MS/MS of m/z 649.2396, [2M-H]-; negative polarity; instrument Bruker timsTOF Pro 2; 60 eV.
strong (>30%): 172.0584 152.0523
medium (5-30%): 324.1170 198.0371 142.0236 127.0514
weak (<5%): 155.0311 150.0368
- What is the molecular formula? C15H17F2N3O3
- Proposed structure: O=C(NCCc1c(F)cc(O)cc1F)Nc1c(C)noc1CC
